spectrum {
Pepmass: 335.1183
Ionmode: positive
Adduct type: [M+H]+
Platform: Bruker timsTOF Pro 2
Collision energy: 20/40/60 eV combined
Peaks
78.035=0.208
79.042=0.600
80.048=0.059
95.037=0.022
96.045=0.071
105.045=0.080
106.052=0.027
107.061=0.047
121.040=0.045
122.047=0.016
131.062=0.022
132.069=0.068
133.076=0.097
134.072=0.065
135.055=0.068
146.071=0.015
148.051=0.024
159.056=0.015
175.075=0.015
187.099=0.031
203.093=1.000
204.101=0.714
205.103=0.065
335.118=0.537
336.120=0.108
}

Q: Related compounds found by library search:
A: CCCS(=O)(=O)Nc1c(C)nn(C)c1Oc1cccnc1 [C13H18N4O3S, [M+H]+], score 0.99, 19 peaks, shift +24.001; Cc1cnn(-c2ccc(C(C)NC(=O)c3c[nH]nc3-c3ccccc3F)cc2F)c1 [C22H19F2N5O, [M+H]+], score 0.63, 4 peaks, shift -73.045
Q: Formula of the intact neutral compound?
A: C15H18N4O3S
Q: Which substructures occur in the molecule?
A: sulfonamide; pyridine; pyrazole; alkyne
Q: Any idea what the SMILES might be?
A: Cc1nn(C)c(Oc2cccnc2)c1NS(=O)(=O)CCCC#C
Q: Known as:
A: N-[1,3-dimethyl-5-(pyridin-3-yloxy)-1H-pyrazol-4-yl]pent-4-yne-1-sulfonamide
